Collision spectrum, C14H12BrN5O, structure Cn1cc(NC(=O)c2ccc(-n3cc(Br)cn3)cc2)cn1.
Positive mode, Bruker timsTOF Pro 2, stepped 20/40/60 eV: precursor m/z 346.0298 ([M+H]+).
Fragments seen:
248.966,100|346.030,92|142.053,36|220.971,23|193.961,12|115.042,11
CCS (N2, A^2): 183.7
